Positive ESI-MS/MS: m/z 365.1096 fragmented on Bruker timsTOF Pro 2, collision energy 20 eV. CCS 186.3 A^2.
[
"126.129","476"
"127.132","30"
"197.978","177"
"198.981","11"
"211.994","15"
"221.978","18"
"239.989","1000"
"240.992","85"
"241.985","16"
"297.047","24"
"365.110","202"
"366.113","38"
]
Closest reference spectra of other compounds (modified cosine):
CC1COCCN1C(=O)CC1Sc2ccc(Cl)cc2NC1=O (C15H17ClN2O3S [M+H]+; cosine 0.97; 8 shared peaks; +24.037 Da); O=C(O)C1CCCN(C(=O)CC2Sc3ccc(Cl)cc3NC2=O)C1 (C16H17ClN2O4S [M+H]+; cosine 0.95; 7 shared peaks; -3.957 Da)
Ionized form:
[M+H]+
Assigned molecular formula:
C18H21ClN2O2S
Assigned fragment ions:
239.989 C10H7ClNO2S+; 197.978 C8H5ClNOS+; 126.129 C8H16N+
Which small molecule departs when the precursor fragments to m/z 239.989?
C8H15N
Key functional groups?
amide; lactam; thioether; benzene ring; aryl chloride
Propose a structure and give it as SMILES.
O=C1Nc2cc(Cl)ccc2SC1CC(=O)N(C1CCCC1)C1CC1
